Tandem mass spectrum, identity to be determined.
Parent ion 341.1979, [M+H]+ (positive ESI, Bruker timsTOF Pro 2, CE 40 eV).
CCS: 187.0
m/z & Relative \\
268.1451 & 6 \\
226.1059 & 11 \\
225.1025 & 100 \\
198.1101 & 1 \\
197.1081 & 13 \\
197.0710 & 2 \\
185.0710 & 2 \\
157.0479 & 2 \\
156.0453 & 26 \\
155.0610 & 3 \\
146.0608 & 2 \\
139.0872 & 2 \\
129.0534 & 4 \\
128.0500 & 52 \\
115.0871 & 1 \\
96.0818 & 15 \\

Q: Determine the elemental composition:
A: C19H24N4O2
Q: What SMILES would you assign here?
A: CN(C)C(=O)CN1CCC(NC(=O)c2nccc3ccccc23)CC1
